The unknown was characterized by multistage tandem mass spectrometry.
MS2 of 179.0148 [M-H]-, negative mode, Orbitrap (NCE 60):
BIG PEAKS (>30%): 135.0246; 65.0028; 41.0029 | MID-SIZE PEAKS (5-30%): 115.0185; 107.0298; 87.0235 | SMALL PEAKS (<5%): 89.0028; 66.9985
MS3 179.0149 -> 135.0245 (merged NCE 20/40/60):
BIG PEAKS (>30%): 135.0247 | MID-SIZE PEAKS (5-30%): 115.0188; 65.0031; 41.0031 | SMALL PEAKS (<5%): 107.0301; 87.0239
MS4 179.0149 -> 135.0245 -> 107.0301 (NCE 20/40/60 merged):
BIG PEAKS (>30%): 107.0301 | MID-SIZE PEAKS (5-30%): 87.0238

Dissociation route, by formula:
C9H4FO3- -(CO2)-> C8H4FO- -(CO)-> C7H4F-
- Suggest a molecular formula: C9H5FO3
- Identify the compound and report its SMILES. O=C(O)c1coc2cc(F)ccc12
